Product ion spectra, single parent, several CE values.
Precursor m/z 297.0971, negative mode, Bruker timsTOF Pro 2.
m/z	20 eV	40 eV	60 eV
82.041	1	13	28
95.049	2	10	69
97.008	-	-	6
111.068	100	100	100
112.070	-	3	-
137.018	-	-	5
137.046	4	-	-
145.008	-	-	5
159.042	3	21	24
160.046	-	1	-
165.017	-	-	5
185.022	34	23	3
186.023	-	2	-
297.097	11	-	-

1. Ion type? [M-H]-
2. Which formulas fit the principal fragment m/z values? 185.022 C9H4F3O-; 159.042 C8H6F3-; 111.068 C4H7N4-; 82.041 C3H4N3-
3. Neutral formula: C13H13F3N4O
4. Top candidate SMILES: Cc1nc(CNC(=O)Cc2cccc(C(F)(F)F)c2)n[nH]1
